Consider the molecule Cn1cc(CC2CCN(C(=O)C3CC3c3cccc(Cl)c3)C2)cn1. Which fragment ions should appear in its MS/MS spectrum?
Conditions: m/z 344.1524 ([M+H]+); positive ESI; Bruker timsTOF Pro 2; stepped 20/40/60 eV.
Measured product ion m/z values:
91.055 5
95.061 34
108.081 4
115.055 26
116.063 25
123.000 6
125.016 6
137.108 5
143.050 6
144.058 100
149.108 15
151.032 6
155.027 5
161.016 6
166.135 93
179.026 15
192.113 15
344.153 72
Ion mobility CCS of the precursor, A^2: 178.9
